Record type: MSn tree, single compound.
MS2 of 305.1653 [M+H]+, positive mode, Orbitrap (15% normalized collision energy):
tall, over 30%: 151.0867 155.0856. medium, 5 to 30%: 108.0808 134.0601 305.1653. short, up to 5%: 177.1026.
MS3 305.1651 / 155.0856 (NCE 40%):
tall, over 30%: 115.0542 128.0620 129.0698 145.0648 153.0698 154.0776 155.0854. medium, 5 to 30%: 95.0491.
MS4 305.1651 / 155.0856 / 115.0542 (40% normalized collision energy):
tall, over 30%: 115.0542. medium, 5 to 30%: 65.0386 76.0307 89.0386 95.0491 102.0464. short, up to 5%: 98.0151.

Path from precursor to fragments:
C20H21N2O+, minus C8H10N2O gives C12H11+, minus C3H4 gives C9H7+
1. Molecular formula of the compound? C20H20N2O
2. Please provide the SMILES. Cc1ccc(N)cc1C(=O)NC(C)c1cccc2ccccc12
